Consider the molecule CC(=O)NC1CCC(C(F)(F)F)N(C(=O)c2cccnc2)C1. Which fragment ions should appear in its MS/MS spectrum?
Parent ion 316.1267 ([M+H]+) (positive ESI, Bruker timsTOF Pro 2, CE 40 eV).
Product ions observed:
abundant [30-100%]: 78.0347, 106.0292 [C6H4NO+] | less abundant [5-30%]: 152.0689 [C6H9F3N+]
